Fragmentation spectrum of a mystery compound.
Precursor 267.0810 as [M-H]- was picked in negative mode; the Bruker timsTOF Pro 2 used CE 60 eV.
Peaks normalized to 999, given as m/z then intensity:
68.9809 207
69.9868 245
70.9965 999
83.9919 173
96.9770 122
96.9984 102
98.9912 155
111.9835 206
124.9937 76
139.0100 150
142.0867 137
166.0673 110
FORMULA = C12H16N2O3S
SMILES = O=C(O)CC1CCN(C(=O)Cc2cscn2)CC1
